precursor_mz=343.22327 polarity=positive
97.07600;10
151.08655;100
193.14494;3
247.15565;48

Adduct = [M+H]+
Neutral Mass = 342.2168
Formula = C18H26N6O
Name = 1-[3-(5-CYCLOPROPYL-4H-1,2,4-TRIAZOL-3-YL)PIPERIDIN-1-YL]-3-(3,5-DIMETHYL-1H-PYRAZOL-1-YL)PROPAN-1-ONE
Smiles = Cc1cc(C)n(CCC(=O)N2CCCC(c3n[nH]c(C4CC4)n3)C2)n1
Instrument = Orbitrap ID-X
Collision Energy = NCE 30%
